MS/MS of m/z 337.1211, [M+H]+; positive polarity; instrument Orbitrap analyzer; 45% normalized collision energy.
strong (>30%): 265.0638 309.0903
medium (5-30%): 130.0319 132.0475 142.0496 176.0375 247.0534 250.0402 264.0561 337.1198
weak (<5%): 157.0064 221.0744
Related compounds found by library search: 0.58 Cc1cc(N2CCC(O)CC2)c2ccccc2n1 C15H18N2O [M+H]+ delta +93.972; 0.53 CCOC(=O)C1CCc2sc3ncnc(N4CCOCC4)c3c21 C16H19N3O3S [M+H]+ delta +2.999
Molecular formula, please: C16H20N2O4S
Fragment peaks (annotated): 309.0903 C14H17N2O4S+; 265.0638 C12H13N2O3S+; 264.0561 C12H12N2O3S+; 247.0534 C12H11N2O2S+; 221.0744 C11H13N2OS+
Which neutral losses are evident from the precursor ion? C2H4 (ethylene) to 309.0903
Structural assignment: c1(C(=O)OCC)sc(=Nc2ccc(OC)cc2)n(CCO)c1C
